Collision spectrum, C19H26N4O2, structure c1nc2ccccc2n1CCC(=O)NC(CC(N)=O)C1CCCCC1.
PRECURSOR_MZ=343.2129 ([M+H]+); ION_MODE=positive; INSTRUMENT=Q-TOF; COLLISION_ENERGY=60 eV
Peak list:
5-30%	77.0390, 93.0703, 109.1015, 112.1127, 119.0860, 132.0681, 137.0964, 145.0401, 172.0867, 173.0710
above 30% of base peak	91.0547, 95.0862, 119.0611, 131.0608
